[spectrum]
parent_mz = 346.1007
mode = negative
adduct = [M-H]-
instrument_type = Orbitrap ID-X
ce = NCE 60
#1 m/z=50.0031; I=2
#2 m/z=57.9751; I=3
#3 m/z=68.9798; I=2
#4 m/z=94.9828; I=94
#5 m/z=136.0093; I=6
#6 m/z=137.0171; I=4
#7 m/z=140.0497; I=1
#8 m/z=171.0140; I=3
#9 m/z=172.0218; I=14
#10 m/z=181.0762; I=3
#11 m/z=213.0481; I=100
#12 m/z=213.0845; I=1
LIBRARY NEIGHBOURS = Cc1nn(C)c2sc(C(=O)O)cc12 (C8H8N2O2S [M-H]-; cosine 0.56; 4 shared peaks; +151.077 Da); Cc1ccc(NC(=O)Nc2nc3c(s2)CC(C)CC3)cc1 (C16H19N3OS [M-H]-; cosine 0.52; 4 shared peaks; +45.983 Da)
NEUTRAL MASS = 347.1092
CANDIDATE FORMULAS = C10H15F2N9OS (-2.5 ppm), C12H13N9O4 (-3.1 ppm), C20H17N3OS (-3.6 ppm), C12H24ClFNO5P (+4.4 ppm); 42 CHNOPSFCl formulas within 5 ppm
FORMULA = C20H17N3OS
SMILES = Cc1ccccc1NC(=O)c1cc2c(C)nn(-c3ccccc3)c2s1
